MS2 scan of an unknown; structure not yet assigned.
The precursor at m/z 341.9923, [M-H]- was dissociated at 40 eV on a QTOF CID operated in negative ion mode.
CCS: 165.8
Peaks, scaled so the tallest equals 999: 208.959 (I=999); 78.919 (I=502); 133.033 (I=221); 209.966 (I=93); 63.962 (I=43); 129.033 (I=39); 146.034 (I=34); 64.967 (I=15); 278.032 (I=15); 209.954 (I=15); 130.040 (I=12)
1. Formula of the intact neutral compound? C12H14BrN3O2S
2. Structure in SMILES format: n1cc2[nH]ccc2c(Br)c1NS(=O)(=O)CCCC=C
3. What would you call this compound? N-{4-bromo-1H-pyrrolo[2,3-c]pyridin-5-yl}pent-4-ene-1-sulfonamide
